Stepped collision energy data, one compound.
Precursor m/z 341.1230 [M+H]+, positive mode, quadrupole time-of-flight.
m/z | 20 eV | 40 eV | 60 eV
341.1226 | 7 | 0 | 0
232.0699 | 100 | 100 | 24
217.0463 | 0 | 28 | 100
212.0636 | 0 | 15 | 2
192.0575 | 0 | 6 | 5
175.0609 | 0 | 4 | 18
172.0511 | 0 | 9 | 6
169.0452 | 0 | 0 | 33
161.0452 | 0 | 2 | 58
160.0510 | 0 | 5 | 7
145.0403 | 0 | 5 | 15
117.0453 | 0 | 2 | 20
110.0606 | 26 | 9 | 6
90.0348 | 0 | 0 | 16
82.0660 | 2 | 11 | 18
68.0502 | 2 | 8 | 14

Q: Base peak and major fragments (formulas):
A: 232.0699 C9H9F3N3O+; 82.0660 C5H8N+; 68.0502 C4H6N+
Q: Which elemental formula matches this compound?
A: C15H15F3N4O2
Q: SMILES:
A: Cc1cc(C(F)(F)F)c2c(=O)n(Cc3c(C)noc3C)n(C)c2n1
